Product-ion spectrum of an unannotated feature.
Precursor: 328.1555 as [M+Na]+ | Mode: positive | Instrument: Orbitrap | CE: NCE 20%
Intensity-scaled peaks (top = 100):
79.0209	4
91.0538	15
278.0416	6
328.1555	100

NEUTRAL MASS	305.1661
PRECURSOR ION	C14H27NNaO4S+
FRAGMENTS	91.0538 C7H7+
FORMULA	C14H27NO4S
RDBE	2
GROUPS	ester; methoxy; sulfonamide
SMILES	COC(=O)C(C)(C)CS(=O)(=O)N1CC(C)CCCC1C
